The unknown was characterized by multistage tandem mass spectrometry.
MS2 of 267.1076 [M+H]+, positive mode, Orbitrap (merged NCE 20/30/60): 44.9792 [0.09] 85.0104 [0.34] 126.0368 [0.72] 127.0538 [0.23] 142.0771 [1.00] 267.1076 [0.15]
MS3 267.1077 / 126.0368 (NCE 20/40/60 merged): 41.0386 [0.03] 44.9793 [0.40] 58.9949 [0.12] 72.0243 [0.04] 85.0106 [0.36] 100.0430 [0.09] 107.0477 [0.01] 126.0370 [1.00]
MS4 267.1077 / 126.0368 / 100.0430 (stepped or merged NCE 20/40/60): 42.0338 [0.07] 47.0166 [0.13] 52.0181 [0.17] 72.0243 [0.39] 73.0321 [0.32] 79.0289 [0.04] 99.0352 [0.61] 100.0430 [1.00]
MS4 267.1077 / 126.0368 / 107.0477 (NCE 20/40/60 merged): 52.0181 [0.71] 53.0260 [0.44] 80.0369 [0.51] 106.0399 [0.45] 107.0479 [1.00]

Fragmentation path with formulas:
C12H16FN4S+, minus C6H8FN3 gives C6H8NS+
What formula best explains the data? C12H15FN4S. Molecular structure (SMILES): s1c(C)nc(C)c1CNc1ncnc(CC)c1F.
